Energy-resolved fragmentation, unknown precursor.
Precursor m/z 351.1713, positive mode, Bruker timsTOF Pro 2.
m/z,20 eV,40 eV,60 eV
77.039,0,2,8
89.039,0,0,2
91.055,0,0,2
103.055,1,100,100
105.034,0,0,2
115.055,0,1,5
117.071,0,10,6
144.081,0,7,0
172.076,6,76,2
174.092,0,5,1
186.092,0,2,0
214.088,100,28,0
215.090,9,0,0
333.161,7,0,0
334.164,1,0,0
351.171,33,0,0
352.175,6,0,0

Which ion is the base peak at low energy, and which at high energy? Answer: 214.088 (C13H12NO2+) and 103.055 (C8H7+), respectively.
Fragmented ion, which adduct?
[M+H]+
Formula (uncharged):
C21H22N2O3
Elucidated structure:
COCc1ccc(NC(=O)CCc2nc(C)c(-c3ccccc3)o2)cc1
